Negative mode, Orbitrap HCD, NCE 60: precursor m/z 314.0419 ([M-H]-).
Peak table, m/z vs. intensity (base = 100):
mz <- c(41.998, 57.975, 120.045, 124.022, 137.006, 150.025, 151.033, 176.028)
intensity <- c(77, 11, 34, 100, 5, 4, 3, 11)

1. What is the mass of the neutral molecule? 315.0500
2. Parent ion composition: C15H12N3OS2-
3. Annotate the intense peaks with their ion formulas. 150.025 C7H6N2S-, 124.022 C6H6NS-, 120.045 C7H6NO-, 57.975 CNS-, 41.998 CNO-
4. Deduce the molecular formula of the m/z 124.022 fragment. C6H6NS-
5. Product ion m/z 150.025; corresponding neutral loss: C8H6NOS
6. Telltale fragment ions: 41.998 = cyanate
7. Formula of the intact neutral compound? C15H13N3OS2
8. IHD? 11
9. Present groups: amide, nitrile, benzene ring, thiophene
10. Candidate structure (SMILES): Cc1sc(NC(=S)NC(=O)c2ccccc2)c(C#N)c1C
11. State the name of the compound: N-benzoyl-N'-(3-cyano-4,5-dimethyl-2-thienyl)thiourea
